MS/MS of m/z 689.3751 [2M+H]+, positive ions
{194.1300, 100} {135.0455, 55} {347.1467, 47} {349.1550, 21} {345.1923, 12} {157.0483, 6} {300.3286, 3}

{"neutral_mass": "344.1848", "formula": "C18H24N4O3", "precursor_ion": "C36H49N8O6+", "fragments": "345.1923 C18H25N4O3+; 194.1300 C10H16N3O+; 135.0455 C8H7O2+", "smiles": "COc1cccc(C(=O)NC2CCCCC2Cc2n[nH]c(=O)n2C)c1", "instrument": "Bruker timsTOF Pro 2", "collision_energy": "60 eV", "ccs": "259.3"}
